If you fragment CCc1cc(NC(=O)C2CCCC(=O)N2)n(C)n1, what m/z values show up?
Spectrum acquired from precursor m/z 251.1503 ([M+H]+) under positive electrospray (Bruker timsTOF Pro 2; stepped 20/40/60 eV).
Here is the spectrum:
```text
70.0657,4 [C4H8N+]
96.0563,6 [C4H6N3+]
97.0642,4
111.0799,9
126.1035,100 [C6H12N3+]
152.0827,4 [C7H10N3O+]
251.1507,76 [C12H19N4O2+]
```
